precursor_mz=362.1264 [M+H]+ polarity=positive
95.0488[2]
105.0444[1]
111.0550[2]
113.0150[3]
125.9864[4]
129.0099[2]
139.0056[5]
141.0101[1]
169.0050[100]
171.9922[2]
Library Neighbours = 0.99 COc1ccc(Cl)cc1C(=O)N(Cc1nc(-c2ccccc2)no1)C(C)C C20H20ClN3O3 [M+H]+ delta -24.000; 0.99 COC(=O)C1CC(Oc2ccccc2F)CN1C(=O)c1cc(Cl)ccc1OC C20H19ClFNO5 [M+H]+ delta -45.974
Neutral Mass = 361.1193
Formula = C18H20ClN3O3
Fragments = 169.0050 C8H6ClO2+, 113.0150 C6H6Cl+
Smiles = COc1ccc(Cl)cc1C(=O)N1CCC(COc2ccc(C)nn2)C1
Name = 3-{[1-(5-chloro-2-methoxybenzoyl)pyrrolidin-3-yl]methoxy}-6-methylpyridazine
Instrument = Orbitrap ID-X
Collision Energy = 60% (normalized)
